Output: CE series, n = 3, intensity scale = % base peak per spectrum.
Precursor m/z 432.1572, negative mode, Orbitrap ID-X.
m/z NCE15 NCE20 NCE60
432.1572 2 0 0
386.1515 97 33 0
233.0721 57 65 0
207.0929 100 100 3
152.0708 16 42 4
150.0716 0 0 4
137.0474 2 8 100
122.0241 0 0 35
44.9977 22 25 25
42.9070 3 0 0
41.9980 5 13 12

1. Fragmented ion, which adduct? [M+HCOO]-
2. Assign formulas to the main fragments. 386.1515 C20H21FN3O4-, 137.0474 C7H7NO2-, 122.0241 C6H4NO2-, 41.9980 CNO-
3. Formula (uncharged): C20H22FN3O4
4. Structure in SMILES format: COc1cccc(NC(=O)NCC2CC(=O)N(c3ccc(F)cc3)C2)c1OC
